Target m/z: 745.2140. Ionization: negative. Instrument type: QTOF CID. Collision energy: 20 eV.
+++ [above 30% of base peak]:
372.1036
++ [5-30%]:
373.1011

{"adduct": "[2M-H]-", "neutral_mass": "373.1096", "formula": "C18H19N3O4S"}
